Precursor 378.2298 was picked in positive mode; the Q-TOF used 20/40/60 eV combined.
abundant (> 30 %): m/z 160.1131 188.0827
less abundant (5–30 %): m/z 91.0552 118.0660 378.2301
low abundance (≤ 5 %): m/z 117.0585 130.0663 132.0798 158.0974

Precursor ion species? [M+H]+
MolecularFormula: C22H27N5O
Diagnostic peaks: 91.0552 = benzyl/tropylium
Groups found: amide, aniline nitrogen, benzene ring, pyridine, pyrrolidine, pyrazole
Translate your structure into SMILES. Cc1nc2c(cc1C(=O)N(C)Cc1ccccc1N1CCCC1)c(C)nn2C
